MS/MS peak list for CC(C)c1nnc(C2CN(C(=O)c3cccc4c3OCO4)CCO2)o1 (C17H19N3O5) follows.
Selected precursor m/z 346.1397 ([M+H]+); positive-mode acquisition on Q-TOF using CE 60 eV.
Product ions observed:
WEAK (<5%) at m/z 77.0388 [C6H5+], 79.0546 [C6H7+], 81.0701, 93.0339 [C6H5O+], 176.1080 [C11H14NO+].
MEDIUM (5-30%) at m/z 65.0390 [C5H5+], 121.0291 [C7H5O2+].
STRONG (>30%) at m/z 149.0240 [C8H5O3+].
